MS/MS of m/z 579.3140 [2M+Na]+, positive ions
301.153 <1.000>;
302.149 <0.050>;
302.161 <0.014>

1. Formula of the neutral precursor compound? C15H22N2O3
2. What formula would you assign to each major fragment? 301.153 C15H22N2NaO3+
3. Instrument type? Bruker timsTOF Pro 2
4. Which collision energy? 20 eV
5. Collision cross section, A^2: 235.4
